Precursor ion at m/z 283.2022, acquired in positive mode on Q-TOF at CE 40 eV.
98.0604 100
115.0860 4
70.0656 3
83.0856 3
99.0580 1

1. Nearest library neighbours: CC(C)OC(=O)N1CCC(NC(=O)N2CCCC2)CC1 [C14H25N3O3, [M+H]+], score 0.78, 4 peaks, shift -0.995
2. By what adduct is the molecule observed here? [M+H]+
3. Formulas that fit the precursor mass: C8H26N8OS (-0.4 ppm), C12H27FN2O4 (-2.0 ppm), C15H26N2O3 (+2.1 ppm), C13H28F2N2S (+2.8 ppm), C13H23FN6 (-6.7 ppm); 10 CHNOPSFCl formulas within 10 ppm
4. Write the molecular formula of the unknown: C15H26N2O3
5. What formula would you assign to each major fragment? 115.0860 C5H11N2O+, 98.0604 C5H8NO+, 70.0656 C4H8N+
6. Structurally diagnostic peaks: 70.0656 = pyrrolinium (proline/pyrrolidine immonium)
7. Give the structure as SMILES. CCC(OC1CCCCC1)C(=O)NC1CC(=O)N(C)C1
